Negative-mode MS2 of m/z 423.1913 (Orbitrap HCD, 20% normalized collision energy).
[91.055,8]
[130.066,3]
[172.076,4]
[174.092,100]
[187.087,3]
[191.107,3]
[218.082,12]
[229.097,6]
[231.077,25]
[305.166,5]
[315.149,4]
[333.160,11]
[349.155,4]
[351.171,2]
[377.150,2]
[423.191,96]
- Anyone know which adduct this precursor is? [M-H]-
- Possible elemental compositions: C10H31ClFN10O3P (-1.2 ppm), C24H28N2O5 (-2.9 ppm), C28H28N2S (+3.0 ppm), C18H26F2N8S (+3.9 ppm), C17H28N8O3S (-4.6 ppm); 68 CHNOPSFCl formulas within 5 ppm
- what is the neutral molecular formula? C24H28N2O5
- Give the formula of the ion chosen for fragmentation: C24H27N2O5-
- Peak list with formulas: 333.160 C21H21N2O2-; 305.166 C20H21N2O-; 231.077 C12H11N2O3-; 229.097 C13H13N2O2-; 218.082 C12H12NO3-; 174.092 C11H12NO-; 172.076 C11H10NO-; 91.055 C7H7-
- Degree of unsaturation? 12
- Translate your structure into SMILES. CCOC(=O)C(CCc1ccccc1)NC1CCc2ccccc2N(CC(=O)O)C1=O
- Name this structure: benazepril
